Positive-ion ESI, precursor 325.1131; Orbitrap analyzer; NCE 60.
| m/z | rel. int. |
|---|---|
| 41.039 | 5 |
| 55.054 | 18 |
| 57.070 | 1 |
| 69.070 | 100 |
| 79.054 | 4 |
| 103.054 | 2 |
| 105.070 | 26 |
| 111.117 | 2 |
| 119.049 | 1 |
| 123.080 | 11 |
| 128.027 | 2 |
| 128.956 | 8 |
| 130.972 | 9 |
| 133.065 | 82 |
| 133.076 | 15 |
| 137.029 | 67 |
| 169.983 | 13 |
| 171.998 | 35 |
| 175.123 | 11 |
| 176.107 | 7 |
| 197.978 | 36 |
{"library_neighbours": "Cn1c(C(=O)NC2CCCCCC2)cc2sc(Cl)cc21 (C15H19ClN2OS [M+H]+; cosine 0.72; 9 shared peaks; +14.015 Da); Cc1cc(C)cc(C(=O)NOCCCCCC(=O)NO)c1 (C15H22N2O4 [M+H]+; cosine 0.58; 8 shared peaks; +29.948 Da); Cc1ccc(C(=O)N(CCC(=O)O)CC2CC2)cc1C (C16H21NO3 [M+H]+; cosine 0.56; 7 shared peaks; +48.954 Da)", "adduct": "[M+H]+", "formula": "C16H21ClN2OS"}
